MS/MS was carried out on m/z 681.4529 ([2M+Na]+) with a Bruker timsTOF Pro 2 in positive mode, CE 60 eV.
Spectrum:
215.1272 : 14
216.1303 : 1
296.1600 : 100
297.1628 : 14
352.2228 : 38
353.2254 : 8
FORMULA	C17H27N7
SMILES	CN(C)c1ccc(C2CCCN2Cc2ncnn2C(C)(C)C)nn1
